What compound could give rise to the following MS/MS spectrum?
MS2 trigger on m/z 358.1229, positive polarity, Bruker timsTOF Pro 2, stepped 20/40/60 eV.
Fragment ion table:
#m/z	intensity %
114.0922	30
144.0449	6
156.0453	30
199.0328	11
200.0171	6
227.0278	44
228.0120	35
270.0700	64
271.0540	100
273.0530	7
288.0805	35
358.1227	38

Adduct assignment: [M+H]+
Calc. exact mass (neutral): 357.1147
Precursor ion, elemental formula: C18H20N3O3S+
Identify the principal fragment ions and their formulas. 288.0805 C14H14N3O2S+; 271.0540 C14H11N2O2S+; 270.0700 C14H12N3OS+; 228.0120 C12H6NO2S+; 227.0278 C12H7N2OS+; 200.0171 C11H6NOS+; 199.0328 C11H7N2S+; 114.0922 C6H12NO+
Label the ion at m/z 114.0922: C6H12NO+
NEUTRAL_LOSSES: C4H8O2 (C4H8O2) to 270.0700
Provide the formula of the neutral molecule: C18H19N3O3S
From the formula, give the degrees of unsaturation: 11
Structural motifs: amide; benzene ring; furan; thiazole
SMILES: CC(C)C(=O)NCCNC(=O)c1csc(-c2cc3ccccc3o2)n1
